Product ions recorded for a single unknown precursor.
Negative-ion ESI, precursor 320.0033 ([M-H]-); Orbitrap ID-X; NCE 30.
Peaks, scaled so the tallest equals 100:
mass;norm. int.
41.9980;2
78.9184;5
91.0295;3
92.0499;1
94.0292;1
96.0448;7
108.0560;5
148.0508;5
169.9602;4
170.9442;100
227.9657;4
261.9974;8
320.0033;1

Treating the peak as [M-H]- leaves a neutral of 320.0033 + 1.0073 = 321.0106 Da.
Allowing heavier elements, C13H12BrN3O2 fits at -2.2 ppm (RDBE 9).
Product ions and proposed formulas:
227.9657 C8H7BrNO2-, loss of C5H4N2
170.9442 C6H4BrO-, loss of C7H7N3O
148.0508 C7H6N3O-, loss of C6H5BrO
108.0560 C5H6N3-, loss of C8H5BrO2
78.9184 Br-, loss of C13H11N3O2; bromide
Fragmentation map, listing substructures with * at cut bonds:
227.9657 *NC(=O)COc1ccc(Br)cc1
170.9442 *Oc1ccc(Br)cc1
148.0508 *CC(=O)NN=Cc1ccc[nH]1
108.0560 *NN=Cc1ccc[nH]1
All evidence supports C13H12BrN3O2 with the connectivity O=C(COc1ccc(Br)cc1)NN=Cc1ccc[nH]1.
